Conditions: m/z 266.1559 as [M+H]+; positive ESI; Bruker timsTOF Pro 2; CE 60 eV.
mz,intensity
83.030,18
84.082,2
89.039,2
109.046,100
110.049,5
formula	C15H20FNO2
smiles	c1(C(C)CN2CCCCC2C(=O)O)ccc(F)cc1
